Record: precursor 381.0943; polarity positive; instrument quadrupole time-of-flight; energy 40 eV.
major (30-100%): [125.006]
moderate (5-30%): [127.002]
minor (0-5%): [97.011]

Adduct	[M+H]+
Neutral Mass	380.0864
Formula	C17H20N2O4S2
Fragments	125.006 C6H5OS+, 97.011 C5H5S+
Smiles	Cc1ccsc1C(=O)N1CCN(S(=O)(=O)c2ccc(OC)cc2)CC1
